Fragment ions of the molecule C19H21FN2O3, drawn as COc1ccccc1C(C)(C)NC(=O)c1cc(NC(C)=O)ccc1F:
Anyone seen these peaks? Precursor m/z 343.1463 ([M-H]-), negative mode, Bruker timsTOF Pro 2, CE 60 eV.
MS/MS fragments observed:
mz,intensity,formula
82.030,55,C4H4NO-
90.035,42,C6H4N-
110.041,55,C6H5FN-
132.046,100,C8H6NO-
133.066,4,C9H9O-
136.020,50,C7H3FNO-
151.041,3,
151.045,18,C8H6FNO-
152.054,4,
